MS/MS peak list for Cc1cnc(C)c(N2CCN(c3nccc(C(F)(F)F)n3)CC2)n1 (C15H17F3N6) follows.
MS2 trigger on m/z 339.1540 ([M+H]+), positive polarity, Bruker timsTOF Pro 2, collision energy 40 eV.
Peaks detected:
strong (>30%): 109.076 150.103 190.059
medium (5-30%): 107.061 122.072 123.092 133.076 135.085 148.088 202.059 214.060 216.075 217.073 231.086 339.154
weak (<5%): 80.050 134.074 170.052 229.071 269.101
CCS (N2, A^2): 178.0
